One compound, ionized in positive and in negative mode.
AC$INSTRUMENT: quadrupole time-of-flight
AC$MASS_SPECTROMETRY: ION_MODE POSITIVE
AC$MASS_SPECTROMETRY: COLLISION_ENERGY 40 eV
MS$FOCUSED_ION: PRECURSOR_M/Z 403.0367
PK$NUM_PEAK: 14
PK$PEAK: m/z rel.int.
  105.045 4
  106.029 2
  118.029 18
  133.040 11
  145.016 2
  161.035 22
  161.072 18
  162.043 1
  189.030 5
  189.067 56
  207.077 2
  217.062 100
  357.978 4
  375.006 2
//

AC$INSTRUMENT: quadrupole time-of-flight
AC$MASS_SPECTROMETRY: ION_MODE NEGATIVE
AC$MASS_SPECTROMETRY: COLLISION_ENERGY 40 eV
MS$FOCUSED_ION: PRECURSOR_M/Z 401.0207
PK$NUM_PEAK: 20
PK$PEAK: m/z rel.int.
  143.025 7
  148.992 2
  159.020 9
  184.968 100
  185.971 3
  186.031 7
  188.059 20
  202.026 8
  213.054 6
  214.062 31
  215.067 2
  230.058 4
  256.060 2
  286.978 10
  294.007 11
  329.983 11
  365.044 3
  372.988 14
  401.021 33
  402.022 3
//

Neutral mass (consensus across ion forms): 402.0294 from 403.0367 as [M+H]+, 402.0280 from 401.0207 as [M-H]-
Molecular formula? C18H12Cl2N4O3. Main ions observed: from the [M-H]- precursor, 372.988 C16H7Cl2N4O3-, 184.968 C7H3Cl2N2-, 159.020 C8H3N2O2-, 143.025 C8H3N2O-. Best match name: 7-[3-(2,6-dichlorophenyl)-1,2,4-oxadiazol-5-yl]-3-ethyl-1,2,3,4-tetrahydroquinazoline-2,4-dione. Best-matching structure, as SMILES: CCn1c(=O)[nH]c2cc(-c3nc(-c4c(Cl)cccc4Cl)no3)ccc2c1=O.
